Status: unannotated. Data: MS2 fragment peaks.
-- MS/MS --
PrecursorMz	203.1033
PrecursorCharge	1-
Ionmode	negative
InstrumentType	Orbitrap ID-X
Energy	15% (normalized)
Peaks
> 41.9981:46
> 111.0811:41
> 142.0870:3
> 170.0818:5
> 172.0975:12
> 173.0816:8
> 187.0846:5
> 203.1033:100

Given [M-H]-, one obtains M = 203.1033 + 1.0073 = 204.1106 Da.
Formula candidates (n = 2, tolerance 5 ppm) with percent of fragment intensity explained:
C8H16N2O4 -2.1 ppm, 100%
C9H17FN2S +4.5 ppm, 0%
No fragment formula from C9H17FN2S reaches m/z 41.9981, yet C8H16N2O4 explains it as CNO-.
Selected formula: C8H16N2O4 (error -2.1 ppm, RDBE 2).
Assigned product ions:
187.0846 C8H13NO4-, loss of H2N
172.0975 C8H14NO3-, loss of HNO
170.0818 C8H12NO3-, loss of H3NO
142.0870 C7H12NO2-, loss of CH3NO2
111.0811 C7H11O-, loss of CH4N2O3
41.9981 CNO-, loss of C7H15NO3; cyanate
These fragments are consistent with Suberohydroxamic acid, C8H16N2O4 (O=C(CCCCCCC(=O)NO)NO).
Chemical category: Carboxylic acid derivatives
